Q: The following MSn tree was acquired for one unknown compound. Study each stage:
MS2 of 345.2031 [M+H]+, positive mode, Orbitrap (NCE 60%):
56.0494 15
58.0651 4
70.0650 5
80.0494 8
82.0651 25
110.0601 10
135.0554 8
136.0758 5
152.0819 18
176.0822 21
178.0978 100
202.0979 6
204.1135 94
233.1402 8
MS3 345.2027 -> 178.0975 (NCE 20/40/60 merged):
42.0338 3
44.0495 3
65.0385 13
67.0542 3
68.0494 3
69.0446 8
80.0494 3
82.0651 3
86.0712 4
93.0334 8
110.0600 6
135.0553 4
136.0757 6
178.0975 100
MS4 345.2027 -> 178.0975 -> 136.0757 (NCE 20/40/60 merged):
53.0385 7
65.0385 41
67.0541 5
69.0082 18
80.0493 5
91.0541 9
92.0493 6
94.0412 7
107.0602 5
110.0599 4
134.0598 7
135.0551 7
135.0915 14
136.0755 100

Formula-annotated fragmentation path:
C17H25N6O2+ -(C8H13N3O)-> C9H12N3O+ -(CH2N2)-> C8H10NO+
1. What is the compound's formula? C17H24N6O2
2. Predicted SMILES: CC(C)c1noc(CN2CCN(c3nc(C4CC4)cc(=O)[nH]3)CC2)n1
3. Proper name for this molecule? 6-cyclopropyl-2-(4-{[3-(propan-2-yl)-1,2,4-oxadiazol-5-yl]methyl}piperazin-1-yl)-3,4-dihydropyrimidin-4-one
